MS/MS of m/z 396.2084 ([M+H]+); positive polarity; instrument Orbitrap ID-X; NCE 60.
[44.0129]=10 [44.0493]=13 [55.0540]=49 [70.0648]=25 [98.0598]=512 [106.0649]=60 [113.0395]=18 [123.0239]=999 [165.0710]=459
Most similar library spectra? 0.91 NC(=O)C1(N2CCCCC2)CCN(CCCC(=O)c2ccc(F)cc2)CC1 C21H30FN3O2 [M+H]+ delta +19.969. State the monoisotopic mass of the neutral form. 395.2009. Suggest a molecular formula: C23H26FN3O2. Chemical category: Organooxygen compounds / Carbonyl compounds. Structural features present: lactam; ketone; tertiary amine; aniline nitrogen; benzene ring; piperidine; aryl fluoride. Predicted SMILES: O=C(CCCN1CCC2(CC1)C(=O)NCN2c1ccccc1)c1ccc(F)cc1. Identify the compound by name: spiperone.
